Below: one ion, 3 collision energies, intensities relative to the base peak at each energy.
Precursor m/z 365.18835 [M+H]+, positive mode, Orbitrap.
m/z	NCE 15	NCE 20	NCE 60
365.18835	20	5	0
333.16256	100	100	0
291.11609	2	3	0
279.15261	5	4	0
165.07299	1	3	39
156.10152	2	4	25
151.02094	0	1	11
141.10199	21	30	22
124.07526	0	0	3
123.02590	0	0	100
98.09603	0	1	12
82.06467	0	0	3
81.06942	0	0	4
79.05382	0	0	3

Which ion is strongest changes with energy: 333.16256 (C18H25N2O2S+) at the low end, 123.02590 (C7H7S+) at the high end.
Fragments	333.16256 C18H25N2O2S+; 165.07299 C10H13S+; 156.10152 C8H14NO2+; 151.02094 C8H7OS+; 141.10199 C7H13N2O+; 123.02590 C7H7S+; 98.09603 C6H12N+
Formula	C19H28N2O3S
Smiles	COC(=O)N1CCC(CNC(=O)Cc2ccc(SC(C)C)cc2)CC1
